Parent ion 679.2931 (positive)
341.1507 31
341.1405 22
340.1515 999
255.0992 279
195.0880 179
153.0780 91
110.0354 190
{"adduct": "[2M+H]+", "neutral_mass": "339.1444", "formula": "C16H17N7O2", "fragments": "340.1515 C16H18N7O2+, 195.0880 C8H11N4O2+, 110.0354 C4H4N3O+", "smiles": "Cn1cnc(C(=O)N2CCOCC2c2ncnn2-c2ccccc2)n1", "instrument": "Bruker timsTOF Pro 2", "collision_energy": "20/40/60 eV combined", "ccs": "248.3"}
